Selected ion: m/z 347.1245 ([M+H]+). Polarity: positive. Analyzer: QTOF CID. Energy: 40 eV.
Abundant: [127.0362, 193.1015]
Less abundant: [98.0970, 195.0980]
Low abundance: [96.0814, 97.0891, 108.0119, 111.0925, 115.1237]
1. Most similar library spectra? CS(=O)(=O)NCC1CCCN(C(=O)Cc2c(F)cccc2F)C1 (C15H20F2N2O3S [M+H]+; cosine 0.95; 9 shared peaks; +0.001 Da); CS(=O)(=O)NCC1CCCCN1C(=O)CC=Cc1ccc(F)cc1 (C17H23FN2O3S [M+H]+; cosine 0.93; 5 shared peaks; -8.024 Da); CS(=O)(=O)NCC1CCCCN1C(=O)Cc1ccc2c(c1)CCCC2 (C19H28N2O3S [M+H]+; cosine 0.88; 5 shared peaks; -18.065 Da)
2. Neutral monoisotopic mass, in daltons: 346.1163
3. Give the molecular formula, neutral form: C15H20F2N2O3S
4. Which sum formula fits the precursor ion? C15H21F2N2O3S+
5. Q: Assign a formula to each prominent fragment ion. 127.0362 C7H5F2+, 115.1237 C6H15N2+, 98.0970 C6H12N+
6. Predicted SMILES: CS(=O)(=O)NCC1CCCN(C(=O)Cc2cc(F)ccc2F)C1
7. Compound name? N-({1-[2-(2,5-difluorophenyl)acetyl]piperidin-3-yl}methyl)methanesulfonamide
